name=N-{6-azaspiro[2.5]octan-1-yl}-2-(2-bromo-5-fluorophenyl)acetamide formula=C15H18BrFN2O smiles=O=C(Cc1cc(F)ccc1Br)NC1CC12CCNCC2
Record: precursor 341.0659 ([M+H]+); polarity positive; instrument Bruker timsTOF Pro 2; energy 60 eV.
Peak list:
81.071:8 <C6H9+>
82.066:9 <C5H8N+>
95.074:11 <C6H9N+>
107.030:14 <C7H4F+>
108.038:34 <C7H5F+>
110.097:20 <C7H12N+>
186.956:100 <C7H5BrF+>
